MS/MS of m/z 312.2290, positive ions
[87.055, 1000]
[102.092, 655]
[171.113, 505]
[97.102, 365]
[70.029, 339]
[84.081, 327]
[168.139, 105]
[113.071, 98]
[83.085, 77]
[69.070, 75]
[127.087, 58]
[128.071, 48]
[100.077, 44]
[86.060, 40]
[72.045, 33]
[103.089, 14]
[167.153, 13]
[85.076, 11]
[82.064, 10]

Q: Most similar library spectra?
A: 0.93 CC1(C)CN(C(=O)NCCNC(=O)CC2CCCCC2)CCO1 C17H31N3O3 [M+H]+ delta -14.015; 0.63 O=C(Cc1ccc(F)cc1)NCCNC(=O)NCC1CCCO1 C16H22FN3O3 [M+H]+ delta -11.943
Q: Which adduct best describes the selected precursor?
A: [M+H]+
Q: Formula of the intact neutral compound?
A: C16H29N3O3
Q: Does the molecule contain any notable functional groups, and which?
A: amide, urea, morpholine
Q: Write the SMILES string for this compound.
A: C1(CC(=O)NCCNC(=O)N2CCOC(C)C2)CCCCC1
Q: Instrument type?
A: Bruker timsTOF Pro 2
Q: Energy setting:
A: 60 eV
Q: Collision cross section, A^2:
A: 185.0
